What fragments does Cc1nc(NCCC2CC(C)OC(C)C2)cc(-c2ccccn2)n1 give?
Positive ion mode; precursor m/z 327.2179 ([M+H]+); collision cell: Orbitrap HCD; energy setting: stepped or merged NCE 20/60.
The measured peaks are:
strong (>30%): 327.218 [C19H27N4O+]
medium (5-30%): 55.054 [C4H7+] 129.045 [C8H5N2+] 146.071 [C8H8N3+] 170.071 [C10H8N3+] 187.098 [C10H11N4+] 199.098 [C11H11N4+]
weak (<5%): 81.070 [C6H9+] 105.045 [C6H5N2+] 130.053 [C8H6N2+] 200.106 [C11H12N4+] 213.114 [C12H13N4+]
